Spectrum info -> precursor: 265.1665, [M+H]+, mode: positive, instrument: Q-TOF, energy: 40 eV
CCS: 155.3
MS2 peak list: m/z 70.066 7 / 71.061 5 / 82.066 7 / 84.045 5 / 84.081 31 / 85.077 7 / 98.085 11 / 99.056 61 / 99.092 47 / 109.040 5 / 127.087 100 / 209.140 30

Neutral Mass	264.1586
Fragments	209.140 C10H17N4O+, 127.087 C6H11N2O+, 99.092 C5H11N2+, 98.085 C5H10N2+, 85.077 C4H9N2+, 84.081 C5H10N+, 82.066 C5H8N+, 70.066 C4H8N+
Formula	C13H20N4O2
Rdbe	6
Name	1-[4-(3-cyclopropyl-1,2,4-oxadiazol-5-yl)-1,4-diazepan-1-yl]propan-1-one
Smiles	CCC(=O)N1CCCN(c2nc(C3CC3)no2)CC1
